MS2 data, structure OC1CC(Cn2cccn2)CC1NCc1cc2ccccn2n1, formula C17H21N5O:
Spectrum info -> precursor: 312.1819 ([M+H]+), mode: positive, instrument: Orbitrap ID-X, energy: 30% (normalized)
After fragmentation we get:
m/z	rel. int.	label
312.1826	0.09	C17H22N5O+
294.1719	0.06	C17H20N5+
244.1449	0.38	C14H18N3O+
226.1343	0.21	C14H16N3+
165.1024	0.10	C9H13N2O+
149.0710	0.38	C8H9N2O+
147.0917	0.09	C9H11N2+
131.0604	1.00	C8H7N2+
126.0913	0.11	C7H12NO+
114.0914	0.09	C6H12NO+
79.0541	0.23	C6H7+
69.0446	0.36	C3H5N2+
